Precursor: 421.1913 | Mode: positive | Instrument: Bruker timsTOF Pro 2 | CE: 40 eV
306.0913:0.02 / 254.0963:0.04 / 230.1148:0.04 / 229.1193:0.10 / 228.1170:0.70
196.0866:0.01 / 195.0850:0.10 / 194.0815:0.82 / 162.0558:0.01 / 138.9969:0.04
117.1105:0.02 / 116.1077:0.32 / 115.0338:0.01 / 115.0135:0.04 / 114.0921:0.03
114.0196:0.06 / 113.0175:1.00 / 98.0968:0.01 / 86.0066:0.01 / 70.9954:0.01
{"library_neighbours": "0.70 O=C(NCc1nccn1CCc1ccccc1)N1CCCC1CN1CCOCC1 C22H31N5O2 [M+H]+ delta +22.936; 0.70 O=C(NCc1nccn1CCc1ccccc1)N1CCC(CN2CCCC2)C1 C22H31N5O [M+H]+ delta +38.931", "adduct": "[M+H]+", "neutral_mass": "420.1831", "candidate_formulas": "C11H29ClN8O7 (-1.8 ppm), C20H28N4O4S (+2.1 ppm), C20H31F2O5P (-8.8 ppm); 145 CHNOPSFCl formulas within 10 ppm", "formula": "C20H28N4O4S", "fragments": "228.1170 C10H18N3OS+; 194.0815 C10H12NO3+; 138.9969 C5H3N2OS+; 116.1077 C6H14NO+; 114.0921 C6H12NO+; 113.0175 C4H5N2S+", "rdbe": "9", "groups": "ester; amide; methoxy; tertiary amine; morpholine; thiazole", "smiles": "c1(CC)[nH]c(C(=O)Nc2nc(CN3CC(C)OC(C)C3)cs2)c(C)c1C(=O)OC"}
